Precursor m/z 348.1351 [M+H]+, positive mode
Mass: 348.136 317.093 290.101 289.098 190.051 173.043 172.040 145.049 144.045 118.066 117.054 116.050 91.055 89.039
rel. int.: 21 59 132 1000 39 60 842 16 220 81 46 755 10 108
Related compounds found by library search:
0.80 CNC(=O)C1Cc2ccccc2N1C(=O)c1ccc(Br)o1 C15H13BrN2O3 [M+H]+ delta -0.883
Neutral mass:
347.1270
Formula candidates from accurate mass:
C9H20ClF2N7O3 (-1.7 ppm), C20H17N3O3 (+2.4 ppm), C15H23F2N3S2 (-6.7 ppm), C15H15F2N7O (-8.0 ppm); 76 CHNOPSFCl formulas within 10 ppm
Which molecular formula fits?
C20H17N3O3
What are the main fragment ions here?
317.093 C19H13N2O3+; 289.098 C18H13N2O2+; 172.040 C10H6NO2+; 144.045 C9H6NO+; 118.066 C8H8N+; 116.050 C8H6N+; 89.039 C7H5+
Structural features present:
amide, benzene ring
SMILES:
CNC(=O)C1Cc2ccccc2N1C(=O)c1coc(-c2ccccc2)n1
Instrument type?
Bruker timsTOF Pro 2
Collision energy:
20/40/60 eV combined
CCS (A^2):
180.4
